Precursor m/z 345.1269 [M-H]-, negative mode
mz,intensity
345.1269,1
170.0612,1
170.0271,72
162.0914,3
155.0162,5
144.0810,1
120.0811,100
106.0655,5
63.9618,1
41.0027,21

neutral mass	346.1351
formula	C18H22N2O3S
fragments	170.0271 C7H8NO2S-; 155.0162 C7H7O2S-; 120.0811 C8H10N-; 106.0655 C7H8N-; 41.0027 C2HO-
smiles	Cc1ccc(S(=O)(=O)NCCC(=O)Nc2c(C)cccc2C)cc1
instrument	Orbitrap ID-X
collision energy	45% (normalized)
